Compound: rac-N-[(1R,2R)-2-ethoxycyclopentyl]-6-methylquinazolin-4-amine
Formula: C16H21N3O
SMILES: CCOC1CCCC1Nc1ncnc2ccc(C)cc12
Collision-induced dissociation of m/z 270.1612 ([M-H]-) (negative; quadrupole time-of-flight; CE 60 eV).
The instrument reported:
222.102 (0.089) <C14H12N3->; 158.070 (0.186) <C9H8N3->; 156.056 (1.000) <C9H6N3->; 134.072 (0.052); 131.061 (0.587) <C8H7N2->; 116.050 (0.062)
Collision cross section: 170.2
